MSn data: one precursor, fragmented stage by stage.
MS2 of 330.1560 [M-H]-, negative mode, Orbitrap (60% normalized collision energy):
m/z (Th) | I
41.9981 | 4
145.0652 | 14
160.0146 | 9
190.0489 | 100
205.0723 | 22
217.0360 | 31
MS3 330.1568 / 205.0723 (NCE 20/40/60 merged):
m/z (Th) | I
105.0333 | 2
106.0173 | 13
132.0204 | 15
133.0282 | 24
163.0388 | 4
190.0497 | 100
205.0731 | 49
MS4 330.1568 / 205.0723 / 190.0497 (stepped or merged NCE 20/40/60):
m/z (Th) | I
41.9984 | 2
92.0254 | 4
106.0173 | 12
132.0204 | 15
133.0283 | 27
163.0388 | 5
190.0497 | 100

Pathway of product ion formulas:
C16H20N5O3-, minus C7H11NO gives C9H9N4O2-, minus CH3 gives C8H6N4O2-
formula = C16H21N5O3
smiles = Cn1c(=O)c2cc(NC(=O)CCC3CCNC3)cnc2n(C)c1=O
